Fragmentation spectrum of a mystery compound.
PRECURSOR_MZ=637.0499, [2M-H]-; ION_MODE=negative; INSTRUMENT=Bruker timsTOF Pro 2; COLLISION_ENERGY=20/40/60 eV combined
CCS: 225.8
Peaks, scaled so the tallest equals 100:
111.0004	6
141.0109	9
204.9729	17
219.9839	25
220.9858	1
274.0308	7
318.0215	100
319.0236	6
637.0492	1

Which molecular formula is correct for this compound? C12H14ClNO5S
Note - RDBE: 6
Which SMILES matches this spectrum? COc1ccc(Cl)cc1S(=O)(=O)NC1CC(C(=O)O)C1
Name: 3-(5-chloro-2-methoxybenzenesulfonamido)cyclobutane-1-carboxylic acid
